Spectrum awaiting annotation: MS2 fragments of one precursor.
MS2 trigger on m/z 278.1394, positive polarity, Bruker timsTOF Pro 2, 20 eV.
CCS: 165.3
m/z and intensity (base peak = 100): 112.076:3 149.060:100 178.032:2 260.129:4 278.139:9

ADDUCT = [M+H]+
FORMULA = C15H19NO4
SMILES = COCc1ccc(C(=O)N2CCCC(C(=O)O)C2)cc1
